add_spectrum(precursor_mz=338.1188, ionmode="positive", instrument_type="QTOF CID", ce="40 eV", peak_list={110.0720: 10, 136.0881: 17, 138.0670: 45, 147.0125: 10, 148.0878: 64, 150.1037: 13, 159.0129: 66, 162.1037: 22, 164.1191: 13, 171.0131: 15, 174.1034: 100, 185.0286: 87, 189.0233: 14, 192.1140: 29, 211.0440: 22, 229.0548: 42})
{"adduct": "[M+H]+", "neutral_mass": "337.1106", "precursor_ion": "C15H18ClFN5O+", "formula": "C15H17ClFN5O", "smiles": "Fc1cc(Cl)cnc1NCC1CCC(c2nc(C3CC3)n[nH]2)O1"}
